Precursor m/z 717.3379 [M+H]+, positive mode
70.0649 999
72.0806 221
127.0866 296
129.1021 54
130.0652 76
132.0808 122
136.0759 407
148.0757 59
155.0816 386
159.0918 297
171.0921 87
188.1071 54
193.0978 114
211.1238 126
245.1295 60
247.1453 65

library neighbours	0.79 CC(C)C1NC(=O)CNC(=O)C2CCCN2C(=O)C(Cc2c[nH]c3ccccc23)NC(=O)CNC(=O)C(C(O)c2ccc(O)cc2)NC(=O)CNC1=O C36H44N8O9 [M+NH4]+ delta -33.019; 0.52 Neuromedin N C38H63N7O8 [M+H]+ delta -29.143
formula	C36H44N8O8
precursor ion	C36H45N8O8+
fragments	159.0918 C10H11N2+; 136.0759 C8H10NO+; 70.0649 C4H8N+
diagnostic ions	159.0918 = tryptophan immonium, 136.0759 = tyrosine immonium, 130.0652 = indolylmethyl (quinolinium), 72.0806 = valine immonium
class	Carboxylic acids and derivatives / Amino acids, peptides, and analogues
smiles	O=C1CNC(=O)C(C(C)C)NC(=O)CNC(=O)C2CCCN2C(=O)C(Cc2c[nH]c3ccccc23)NC(=O)CNC(=O)C(Cc2ccc(O)cc2)N1
name	Cyclo(glycyltryptophylprolylglycylvalylglycyltyrosyl)
instrument	Orbitrap ID-X
collision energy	60% (normalized)
